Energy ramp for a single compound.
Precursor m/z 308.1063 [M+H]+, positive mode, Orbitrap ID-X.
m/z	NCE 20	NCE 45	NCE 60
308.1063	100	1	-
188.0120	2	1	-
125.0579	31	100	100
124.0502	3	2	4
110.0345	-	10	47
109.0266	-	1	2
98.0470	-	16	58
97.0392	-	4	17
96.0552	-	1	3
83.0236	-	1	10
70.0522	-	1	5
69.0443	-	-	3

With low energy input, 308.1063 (C14H18N3O3S+) is the prominent product ion; with high energy input, 125.0579 (C5H7N3O+) is.
Propose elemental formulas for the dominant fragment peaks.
125.0579 C5H7N3O+, 110.0345 C4H4N3O+, 97.0392 C4H5N2O+
What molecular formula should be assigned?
C14H17N3O3S
Proposed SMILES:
COc1ncc(NS(=O)(=O)c2c(C)cc(C)cc2C)cn1
